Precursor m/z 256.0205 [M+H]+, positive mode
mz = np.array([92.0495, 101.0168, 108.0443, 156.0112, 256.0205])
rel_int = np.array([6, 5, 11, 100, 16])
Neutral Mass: 255.0136
Formula: C9H9N3O2S2
Precursor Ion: C9H10N3O2S2+
Fragments: 156.0112 C6H6NO2S+; 101.0168 C3H5N2S+; 92.0495 C6H6N+
Class: Benzene and substituted derivatives / Benzenesulfonamides
Smiles: Nc1ccc(S(=O)(=O)Nc2nccs2)cc1
Name: sulfathiazole
Instrument: Orbitrap ID-X
Collision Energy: NCE 20%
